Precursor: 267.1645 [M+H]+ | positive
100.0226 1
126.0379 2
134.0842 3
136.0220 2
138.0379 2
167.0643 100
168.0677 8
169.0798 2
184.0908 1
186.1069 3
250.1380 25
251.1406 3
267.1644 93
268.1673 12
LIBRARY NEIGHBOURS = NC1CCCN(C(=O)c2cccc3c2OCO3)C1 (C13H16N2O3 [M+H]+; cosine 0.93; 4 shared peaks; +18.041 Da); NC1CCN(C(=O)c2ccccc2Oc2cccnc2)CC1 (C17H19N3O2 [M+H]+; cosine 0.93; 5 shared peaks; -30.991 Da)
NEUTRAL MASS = 266.1565
CANDIDATE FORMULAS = C13H22N4S (+2.7 ppm), C12H24ClFN2O (+4.1 ppm), C12H27ClN2S (-4.2 ppm), C10H20F2N4O2 (+6.7 ppm), C15H23ClN2 (+8.4 ppm); 11 CHNOPSFCl formulas within 10 ppm
FORMULA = C13H22N4S
FRAGMENTS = 250.1380 C13H20N3S+, 167.0643 C8H11N2S+
SMILES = CN(c1nc(CN2CCC(N)CC2)cs1)C1CC1
INSTRUMENT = Bruker timsTOF Pro 2
COLLISION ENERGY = 20 eV
CCS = 163.2
